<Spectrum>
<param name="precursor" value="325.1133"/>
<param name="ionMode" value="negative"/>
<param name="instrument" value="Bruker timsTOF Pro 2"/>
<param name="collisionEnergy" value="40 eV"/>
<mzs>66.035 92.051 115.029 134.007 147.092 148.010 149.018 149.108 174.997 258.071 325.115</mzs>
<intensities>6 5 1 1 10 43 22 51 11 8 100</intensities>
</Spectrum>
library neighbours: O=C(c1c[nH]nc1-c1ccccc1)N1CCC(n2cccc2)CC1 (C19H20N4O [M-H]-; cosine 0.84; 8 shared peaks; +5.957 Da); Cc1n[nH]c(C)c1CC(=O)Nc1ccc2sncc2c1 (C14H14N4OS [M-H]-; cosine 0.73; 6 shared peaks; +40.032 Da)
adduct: [M-H]-
formula: C17H18N4OS
smiles: O=C(Nc1nc2ccccc2s1)N1CCC(n2cccc2)CC1
